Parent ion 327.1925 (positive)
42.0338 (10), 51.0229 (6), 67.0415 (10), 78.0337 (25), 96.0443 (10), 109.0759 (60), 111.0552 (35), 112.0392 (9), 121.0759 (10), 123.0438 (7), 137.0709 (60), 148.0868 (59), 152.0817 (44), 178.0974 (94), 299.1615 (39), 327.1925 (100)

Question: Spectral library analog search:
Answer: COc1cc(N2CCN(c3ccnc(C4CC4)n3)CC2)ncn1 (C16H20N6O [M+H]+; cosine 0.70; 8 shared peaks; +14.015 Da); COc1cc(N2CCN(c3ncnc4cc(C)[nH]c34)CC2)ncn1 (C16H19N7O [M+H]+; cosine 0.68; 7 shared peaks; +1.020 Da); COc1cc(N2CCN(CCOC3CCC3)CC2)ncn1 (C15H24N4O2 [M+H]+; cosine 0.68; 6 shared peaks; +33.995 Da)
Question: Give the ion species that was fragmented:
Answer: [M+H]+
Question: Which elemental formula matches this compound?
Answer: C17H22N6O
Question: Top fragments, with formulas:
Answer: 299.1615 C15H19N6O+; 178.0974 C9H12N3O+; 152.0817 C7H10N3O+; 148.0868 C8H10N3+; 137.0709 C7H9N2O+; 121.0759 C7H9N2+; 111.0552 C5H7N2O+; 42.0338 C2H4N+
Question: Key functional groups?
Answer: methoxy, piperazine, pyrimidine
Question: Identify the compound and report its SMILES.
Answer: COc1cc(N2CCN(c3cc(C4CCC4)ncn3)CC2)ncn1
Question: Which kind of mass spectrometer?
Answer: Orbitrap ID-X, MSn scans merged into one pseudo-MS2
Question: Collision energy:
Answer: stepped or merged NCE 20/40/45/60
